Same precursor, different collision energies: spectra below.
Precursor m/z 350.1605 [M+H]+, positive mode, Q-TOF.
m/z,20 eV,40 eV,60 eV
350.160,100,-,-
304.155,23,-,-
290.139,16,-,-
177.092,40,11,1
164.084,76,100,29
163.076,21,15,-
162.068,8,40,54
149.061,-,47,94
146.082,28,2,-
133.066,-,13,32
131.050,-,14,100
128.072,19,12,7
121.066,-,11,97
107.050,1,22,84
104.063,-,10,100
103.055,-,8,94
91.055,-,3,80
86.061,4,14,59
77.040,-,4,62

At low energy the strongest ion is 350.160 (C18H24NO6+), but at high energy 131.050 (C9H7O+) outgrows it.
1. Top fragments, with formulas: 304.155 C17H22NO4+; 290.139 C16H20NO4+; 177.092 C11H13O2+; 164.084 C10H12O2+; 163.076 C10H11O2+; 162.068 C10H10O2+; 149.061 C9H9O2+; 146.082 C6H12NO3+
2. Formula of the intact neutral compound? C18H23NO6
3. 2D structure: CC=Cc1ccc(OCC(=O)N2CCOC(CC(=O)O)C2)c(OC)c1
